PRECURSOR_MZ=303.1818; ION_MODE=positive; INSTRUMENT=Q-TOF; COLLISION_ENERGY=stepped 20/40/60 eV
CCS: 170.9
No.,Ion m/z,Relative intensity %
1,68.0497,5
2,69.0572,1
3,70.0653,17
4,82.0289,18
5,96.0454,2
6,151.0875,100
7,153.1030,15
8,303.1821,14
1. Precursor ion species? [M+H]+
2. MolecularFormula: C16H22N4O2
3. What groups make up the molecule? tertiary amine, pyridine, pyrrolidine
4. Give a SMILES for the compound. C(c1cocn1)N1CCC(Oc2ccnc(CN(C)C)c2)C1
5. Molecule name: dimethyl({[4-({1-[(1,3-oxazol-4-yl)methyl]pyrrolidin-3-yl}oxy)pyridin-2-yl]methyl})amine
